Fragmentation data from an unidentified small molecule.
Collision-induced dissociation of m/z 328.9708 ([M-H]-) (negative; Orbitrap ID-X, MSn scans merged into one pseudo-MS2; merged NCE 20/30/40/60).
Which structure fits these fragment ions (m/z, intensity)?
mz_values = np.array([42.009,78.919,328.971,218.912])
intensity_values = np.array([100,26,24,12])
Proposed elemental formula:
C10H11BrN4O2S
Top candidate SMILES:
CC(c1nnnn1C)S(=O)(=O)c1ccc(Br)cc1
